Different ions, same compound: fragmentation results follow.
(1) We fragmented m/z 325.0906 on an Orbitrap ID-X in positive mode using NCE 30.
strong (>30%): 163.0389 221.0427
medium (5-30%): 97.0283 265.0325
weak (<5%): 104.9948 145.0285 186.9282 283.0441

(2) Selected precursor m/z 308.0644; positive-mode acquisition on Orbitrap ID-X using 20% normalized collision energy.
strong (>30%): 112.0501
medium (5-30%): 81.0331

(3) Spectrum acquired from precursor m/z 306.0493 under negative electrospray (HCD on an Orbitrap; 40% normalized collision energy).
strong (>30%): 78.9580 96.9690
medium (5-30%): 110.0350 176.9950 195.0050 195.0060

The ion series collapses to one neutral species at 307.0568 from 325.0906 as [M+NH4]+, 307.0571 from 308.0644 as [M+H]+, 307.0566 from 306.0493 as [M-H]-.
Formula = C9H14N3O7P
Fragments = from the [M+H]+ precursor, 112.0501 C4H6N3O+; 81.0331 C5H5O+
Smiles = c1(N)ccn(C2CC(O)C(COP(=O)(O)O)O2)c(=O)n1
Name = [(2R,3S,5R)-3-hydroxy-5-(2-hydroxy-4-iminopyrimidin-1-yl)oxolan-2-yl]methyl dihydrogen phosphate
Main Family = Enterobacteriaceae
